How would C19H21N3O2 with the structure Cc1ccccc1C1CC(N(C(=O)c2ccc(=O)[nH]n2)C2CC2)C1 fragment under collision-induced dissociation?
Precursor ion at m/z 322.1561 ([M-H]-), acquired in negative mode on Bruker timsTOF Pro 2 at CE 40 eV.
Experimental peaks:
Strong [over 30%] | 95.025 [C4H3N2O-]	149.024 [C6H3N3O2-]
Medium [5 to 30%] | 176.046 [C8H6N3O2-]	121.041	135.055
Weak [up to 5%] | 150.032 [C6H4N3O2-]	133.040	204.079 [C10H10N3O2-]	122.010 [C5H2N2O2-]	107.050 [C7H7O-]
Collision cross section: 189.1
